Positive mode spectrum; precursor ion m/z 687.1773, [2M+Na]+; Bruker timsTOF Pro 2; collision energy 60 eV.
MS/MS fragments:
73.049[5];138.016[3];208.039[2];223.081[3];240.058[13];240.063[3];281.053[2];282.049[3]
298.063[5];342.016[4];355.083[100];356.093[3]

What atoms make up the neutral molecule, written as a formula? C15H16N4O3S
Proposed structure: COC(=O)NCC(=O)Nc1nnc(C2(c3ccccc3)CC2)s1
